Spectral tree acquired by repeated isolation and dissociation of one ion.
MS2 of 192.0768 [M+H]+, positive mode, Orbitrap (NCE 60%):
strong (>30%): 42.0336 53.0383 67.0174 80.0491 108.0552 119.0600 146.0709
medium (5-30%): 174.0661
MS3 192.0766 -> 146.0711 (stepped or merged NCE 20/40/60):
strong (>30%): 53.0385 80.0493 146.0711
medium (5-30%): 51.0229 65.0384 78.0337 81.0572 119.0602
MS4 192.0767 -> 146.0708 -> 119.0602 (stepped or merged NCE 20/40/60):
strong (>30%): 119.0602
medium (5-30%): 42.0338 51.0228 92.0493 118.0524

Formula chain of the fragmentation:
C9H10N3O2+ -(CH2O2)-> C8H8N3+ -(CHN)-> C7H7N2+
Q: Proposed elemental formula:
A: C9H9N3O2
Q: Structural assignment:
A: Cc1nc2ccnn2c(C)c1C(=O)O
Q: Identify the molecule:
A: 5,7-dimethylpyrazolo[1,5-a]pyrimidine-6-carboxylic acid
